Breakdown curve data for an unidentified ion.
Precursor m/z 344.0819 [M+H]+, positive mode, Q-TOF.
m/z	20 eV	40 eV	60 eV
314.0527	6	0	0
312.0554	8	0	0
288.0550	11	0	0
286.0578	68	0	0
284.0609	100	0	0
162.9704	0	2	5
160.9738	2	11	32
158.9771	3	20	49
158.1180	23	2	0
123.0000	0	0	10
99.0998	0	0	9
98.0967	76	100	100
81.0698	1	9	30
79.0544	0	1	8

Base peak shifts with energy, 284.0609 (C14H16Cl2NO+) first, then 98.0967 (C6H12N+) at the top of the ramp.
1. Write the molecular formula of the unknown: C16H19Cl2NO3
2. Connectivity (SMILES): C1CCCCC1(NC(=O)Cc1ccc(Cl)c(Cl)c1)C(=O)OC
